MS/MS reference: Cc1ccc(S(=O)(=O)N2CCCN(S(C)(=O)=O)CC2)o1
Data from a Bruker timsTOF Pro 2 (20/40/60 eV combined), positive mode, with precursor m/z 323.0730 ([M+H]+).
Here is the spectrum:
323.0736 7 (C11H19N2O5S2+), 259.1115 18, 243.0275 11, 241.0313 100 (C6H13N2O4S2+), 225.0366 8 (C6H13N2O3S2+), 179.0657 6, 177.0700 95 (C6H13N2O2S+), 163.0543 64 (C5H11N2O2S+),
144.9962 17 (C5H5O3S+), 122.0282 19 (C3H8NO2S+), 99.0924 54 (C5H11N2+), 98.0845 40 (C5H10N2+), 97.0766 11 (C5H9N2+), 97.0291 20, 70.0659 10 (C4H8N+), 69.0452 5
Ion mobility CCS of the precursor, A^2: 161.1
